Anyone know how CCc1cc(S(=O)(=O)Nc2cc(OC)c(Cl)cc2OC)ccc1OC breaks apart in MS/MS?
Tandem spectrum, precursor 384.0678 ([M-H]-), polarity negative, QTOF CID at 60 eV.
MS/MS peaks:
118.9987/4 119.0015/7
119.0494/3 120.0566/9
121.0307/5 128.9739/15
135.0813/3 136.0515/5
160.0530/56 168.0578/3
168.0654/4 184.0535/41
195.0641/4 195.0706/7
199.0437/9 224.0349/4
233.0013/100 248.0245/83
275.0342/7 354.0213/15
